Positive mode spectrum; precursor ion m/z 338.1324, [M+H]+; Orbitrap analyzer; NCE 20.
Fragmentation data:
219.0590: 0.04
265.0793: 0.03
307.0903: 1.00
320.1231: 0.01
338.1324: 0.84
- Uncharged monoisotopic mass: 337.1249
- What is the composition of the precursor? C19H20N3OS+
- Write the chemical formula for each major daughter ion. 307.0903 C18H15N2OS+, 265.0793 C16H13N2S+, 219.0590 C11H11N2OS+
- Deduce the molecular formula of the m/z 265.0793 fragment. C16H13N2S+
- Losses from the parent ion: CH5N (methylamine) to 307.0903
- Neutral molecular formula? C19H19N3OS
- Ring/double-bond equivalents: 12
- Detected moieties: amide; thioether; benzene ring; imidazole
- Structure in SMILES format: CNC(=O)CSc1ncc(-c2ccccc2)n1-c1ccccc1C
